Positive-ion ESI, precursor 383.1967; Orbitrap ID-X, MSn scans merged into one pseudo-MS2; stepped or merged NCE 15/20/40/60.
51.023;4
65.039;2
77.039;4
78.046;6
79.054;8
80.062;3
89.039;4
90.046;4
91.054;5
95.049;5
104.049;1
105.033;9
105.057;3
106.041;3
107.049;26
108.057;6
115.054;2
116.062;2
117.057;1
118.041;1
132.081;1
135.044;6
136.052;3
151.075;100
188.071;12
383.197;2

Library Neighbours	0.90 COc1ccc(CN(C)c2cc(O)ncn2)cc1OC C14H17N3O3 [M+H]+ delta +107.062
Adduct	[M+H]+
Candidate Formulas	C22H26N2O4 (+0.4 ppm), C10H26F4N8OS (+2.0 ppm), C12H27FN8O3S (-4.3 ppm); 34 CHNOPSFCl formulas within 5 ppm
Formula	C22H26N2O4
Fragments	188.071 C11H10NO2+; 151.075 C9H11O2+; 107.049 C7H7O+
Smiles	CCN(Cc1ccc(OC)c(OC)c1)C(=O)c1ccc2c(c1)CCCC(=O)N2
